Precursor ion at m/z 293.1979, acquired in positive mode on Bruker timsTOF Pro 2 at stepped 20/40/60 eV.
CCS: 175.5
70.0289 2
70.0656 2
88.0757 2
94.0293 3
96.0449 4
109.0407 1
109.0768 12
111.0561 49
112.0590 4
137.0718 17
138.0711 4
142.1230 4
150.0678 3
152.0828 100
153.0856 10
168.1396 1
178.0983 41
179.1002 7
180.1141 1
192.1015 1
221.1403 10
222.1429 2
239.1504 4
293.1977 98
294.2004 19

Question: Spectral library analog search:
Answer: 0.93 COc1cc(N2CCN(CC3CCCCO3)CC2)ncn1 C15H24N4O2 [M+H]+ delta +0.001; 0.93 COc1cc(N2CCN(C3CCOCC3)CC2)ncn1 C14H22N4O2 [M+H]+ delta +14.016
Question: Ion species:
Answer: [M+H]+
Question: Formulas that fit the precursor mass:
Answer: C8H24N10S (0.0 ppm), C15H24N4O2 (+2.4 ppm), C12H28N4O2S (-9.2 ppm); 10 CHNOPSFCl formulas within 10 ppm
Question: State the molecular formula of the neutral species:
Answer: C15H24N4O2
Question: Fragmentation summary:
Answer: 178.0983 C9H12N3O+, 152.0828 C7H10N3O+, 137.0718 C7H9N2O+, 111.0561 C5H7N2O+, 109.0768 C6H9N2+
Question: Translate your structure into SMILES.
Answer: c1c(OC)ncnc1N1CCN(CCOC2CCC2)CC1
Question: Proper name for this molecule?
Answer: 4-[4-(2-cyclobutoxyethyl)piperazin-1-yl]-6-methoxypyrimidine
